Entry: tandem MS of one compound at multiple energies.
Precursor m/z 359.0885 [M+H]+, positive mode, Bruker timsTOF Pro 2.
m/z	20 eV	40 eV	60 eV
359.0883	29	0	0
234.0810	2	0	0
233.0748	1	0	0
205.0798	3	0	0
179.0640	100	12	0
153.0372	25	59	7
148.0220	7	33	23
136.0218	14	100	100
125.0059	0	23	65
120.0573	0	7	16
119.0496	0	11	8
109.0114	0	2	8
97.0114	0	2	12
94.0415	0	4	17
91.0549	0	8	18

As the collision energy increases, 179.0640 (C9H11N2S+) gives way to 136.0218 (C7H6NS+) as the dominant ion.
Question: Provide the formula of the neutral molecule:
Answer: C18H18N2O2S2
Question: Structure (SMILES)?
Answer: CC(Sc1ccc(O)cc1)C(=O)N(C)Cc1nc2ccccc2s1
